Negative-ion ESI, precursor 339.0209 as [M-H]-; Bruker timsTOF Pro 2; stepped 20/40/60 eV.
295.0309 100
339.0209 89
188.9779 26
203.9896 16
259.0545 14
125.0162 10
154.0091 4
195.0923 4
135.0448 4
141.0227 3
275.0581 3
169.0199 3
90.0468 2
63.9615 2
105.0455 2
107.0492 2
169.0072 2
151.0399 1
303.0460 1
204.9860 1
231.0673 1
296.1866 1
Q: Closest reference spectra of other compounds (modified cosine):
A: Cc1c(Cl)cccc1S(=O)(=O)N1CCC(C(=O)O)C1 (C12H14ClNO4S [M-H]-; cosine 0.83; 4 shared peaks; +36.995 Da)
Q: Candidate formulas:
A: C14H13ClN2O4S (-0.8 ppm), C10H12O13 (+1.1 ppm), C10H20ClF2O2PS2 (-5.0 ppm), C17H15Cl2FS (+7.7 ppm); 132 CHNOPSFCl formulas within 10 ppm
Q: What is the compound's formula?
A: C14H13ClN2O4S
Q: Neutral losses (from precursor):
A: CO2 (carbon dioxide) to 295.0309
Q: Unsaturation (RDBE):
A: 9
Q: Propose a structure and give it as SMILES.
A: Cc1cc(C(=O)O)ccc1S(=O)(=O)NCc1cc(Cl)ccn1
Q: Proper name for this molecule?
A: 4-{[(4-chloropyridin-2-yl)methyl]sulfamoyl}-3-methylbenzoic acid
